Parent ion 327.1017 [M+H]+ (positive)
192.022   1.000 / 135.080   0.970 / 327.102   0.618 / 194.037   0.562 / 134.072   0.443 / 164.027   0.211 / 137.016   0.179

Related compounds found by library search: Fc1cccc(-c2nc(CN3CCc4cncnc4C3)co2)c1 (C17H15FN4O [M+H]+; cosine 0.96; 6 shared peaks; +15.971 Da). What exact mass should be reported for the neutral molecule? 326.0934. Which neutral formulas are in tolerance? C14H24ClFOS2 (+1.0 ppm), C17H15ClN4O (+3.0 ppm), C12H20FO7P (+4.2 ppm), C7H18F3N4O5P (-7.0 ppm); 75 CHNOPSFCl formulas within 10 ppm. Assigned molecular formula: C17H15ClN4O. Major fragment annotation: 194.037 C10H9ClNO+; 192.022 C10H7ClNO+; 134.072 C7H8N3+. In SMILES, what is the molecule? Clc1ccc(-c2nc(CN3CCc4cncnc4C3)co2)cc1. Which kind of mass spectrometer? Bruker timsTOF Pro 2. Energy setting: 20 eV. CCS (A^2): 181.1.
